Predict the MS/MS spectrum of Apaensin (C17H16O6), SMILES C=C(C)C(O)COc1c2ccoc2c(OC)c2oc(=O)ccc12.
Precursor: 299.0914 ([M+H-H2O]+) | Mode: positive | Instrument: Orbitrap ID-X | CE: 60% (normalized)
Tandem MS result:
175.039(1000) [C10H7O3+]
188.011(758) [C10H4O4+]
160.016(382)
203.034(369) [C11H7O4+]
91.054(304)
145.029(252)
89.039(222)
173.024(161) [C10H5O3+]
119.049(140)
159.044(132) [C10H7O2+]
147.044(96)
109.029(83)
